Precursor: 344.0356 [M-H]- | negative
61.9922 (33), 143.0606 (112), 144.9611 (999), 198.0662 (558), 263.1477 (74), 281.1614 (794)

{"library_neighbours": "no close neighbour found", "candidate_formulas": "C15H17ClFNOS2 (+1.3 ppm), C14H17FNO2PS2 (+1.9 ppm), C17H13Cl2N3O (-2.0 ppm), C8H11F4N7S2 (-7.2 ppm), C14H14F2NO3PS (+8.3 ppm); 108 CHNOPSFCl formulas within 10 ppm", "formula": "C17H13Cl2N3O", "smiles": "O=C(NCc1ccccc1-n1ccnc1)c1c(Cl)cccc1Cl", "instrument": "Bruker timsTOF Pro 2", "collision_energy": "20 eV", "ccs": "176.2"}
